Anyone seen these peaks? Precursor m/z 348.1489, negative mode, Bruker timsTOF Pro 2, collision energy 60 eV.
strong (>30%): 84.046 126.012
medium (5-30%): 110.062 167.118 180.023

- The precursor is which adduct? [M-H]-
- Give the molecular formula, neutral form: C18H24ClN3O2
- Suggested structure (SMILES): O=C(CCN1CCC(NC(=O)C2CC2)CC1)Nc1ccc(Cl)cc1
- Putative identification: N-(1-{2-[(4-chlorophenyl)carbamoyl]ethyl}piperidin-4-yl)cyclopropanecarboxamide
